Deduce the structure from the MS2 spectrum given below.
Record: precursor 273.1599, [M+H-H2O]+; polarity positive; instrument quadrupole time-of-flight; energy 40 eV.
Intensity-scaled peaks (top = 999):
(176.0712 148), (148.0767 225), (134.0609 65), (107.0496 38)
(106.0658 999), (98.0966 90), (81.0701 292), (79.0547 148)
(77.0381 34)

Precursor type [M+H-H2O]+; M(neutral) = 273.1599 + 17.0033 = 290.1632 Da.
Of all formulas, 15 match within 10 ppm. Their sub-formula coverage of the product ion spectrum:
C16H22N2O3 +0.5 ppm, 87%
C13H23FN2O4 -3.4 ppm, 72%
C11H23ClN6O +3.5 ppm, 78%
C10H23N6O2P +4.1 ppm, 87%
C9H19FN8O2 +5.8 ppm, 87%
Equal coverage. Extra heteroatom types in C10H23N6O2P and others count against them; C16H22N2O3 stands (+0.5 ppm, RDBE 7).
Explaining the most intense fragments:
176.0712 C10H10NO2+, loss of C6H11N
148.0767 C9H10NO+, loss of C7H11NO
134.0609 C8H8NO+, loss of C8H13NO
107.0496 C7H7O+, loss of C9H14N2O
106.0658 C7H8N+, loss of C9H13NO2
98.0966 C6H12N+, loss of C10H9NO2
81.0701 C6H9+, loss of C10H12N2O2
79.0547 C6H7+, loss of C10H14N2O2
77.0381 C6H5+, loss of C10H16N2O2; phenyl
Fragment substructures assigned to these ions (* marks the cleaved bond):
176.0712 *C(=O)Cc1ccc(NC(C)=O)cc1
148.0767 *Cc1ccc(NC(C)=O)cc1
134.0609 *c1ccc(NC(C)=O)cc1
106.0658 *Cc1ccc(N*)cc1
Hence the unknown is CC(=O)Nc1ccc(CC(=O)NC2CCC(O)CC2)cc1, corresponding to C16H22N2O3.
